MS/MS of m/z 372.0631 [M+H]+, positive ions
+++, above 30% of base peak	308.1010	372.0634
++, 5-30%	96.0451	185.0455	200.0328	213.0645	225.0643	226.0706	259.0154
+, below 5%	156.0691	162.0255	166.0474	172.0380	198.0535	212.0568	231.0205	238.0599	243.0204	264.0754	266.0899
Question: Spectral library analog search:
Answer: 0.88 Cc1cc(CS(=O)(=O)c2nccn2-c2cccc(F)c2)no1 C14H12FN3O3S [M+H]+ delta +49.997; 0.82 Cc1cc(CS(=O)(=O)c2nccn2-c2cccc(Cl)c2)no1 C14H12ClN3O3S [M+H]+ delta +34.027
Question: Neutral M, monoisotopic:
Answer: 371.0551
Question: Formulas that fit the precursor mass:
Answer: C15H12F3N3O3S (+1.8 ppm), C10H16ClF2N7S2 (-1.9 ppm), C10H7F6N7O2 (-1.9 ppm); 158 CHNOPSFCl formulas within 10 ppm
Question: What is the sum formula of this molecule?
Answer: C15H12F3N3O3S
Question: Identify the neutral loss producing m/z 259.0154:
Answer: C5H7NO2
Question: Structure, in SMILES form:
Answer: Cc1cc(CS(=O)(=O)c2nccn2-c2ccc(C(F)(F)F)cc2)no1
Question: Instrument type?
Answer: Bruker timsTOF Pro 2
Question: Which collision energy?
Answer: stepped 20/40/60 eV
Question: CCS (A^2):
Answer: 177.0
